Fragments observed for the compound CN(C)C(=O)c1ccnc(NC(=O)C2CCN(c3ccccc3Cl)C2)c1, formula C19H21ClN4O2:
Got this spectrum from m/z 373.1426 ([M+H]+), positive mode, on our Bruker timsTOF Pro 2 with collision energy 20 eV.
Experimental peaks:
166.0979|1000  180.0579|112  208.0526|549  234.1239|20  246.1242|282  355.1323|138  373.1431|856
